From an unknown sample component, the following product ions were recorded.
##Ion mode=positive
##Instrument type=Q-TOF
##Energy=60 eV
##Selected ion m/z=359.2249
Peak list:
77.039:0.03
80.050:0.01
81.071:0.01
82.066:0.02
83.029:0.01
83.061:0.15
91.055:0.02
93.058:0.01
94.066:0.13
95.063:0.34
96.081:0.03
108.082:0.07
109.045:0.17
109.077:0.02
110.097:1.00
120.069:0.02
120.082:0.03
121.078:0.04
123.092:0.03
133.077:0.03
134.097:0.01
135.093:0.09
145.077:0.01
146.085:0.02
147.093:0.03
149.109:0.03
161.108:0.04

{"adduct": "[M+H]+", "formula": "C20H27FN4O", "name": "2-(3-fluorophenyl)-N-methyl-N-{[(2R,3S)-1-methyl-2-(1-methyl-1H-imidazol-5-yl)piperidin-3-yl]methyl}acetamide", "smiles": "CN(CC1CCCN(C)C1c1cncn1C)C(=O)Cc1cccc(F)c1"}
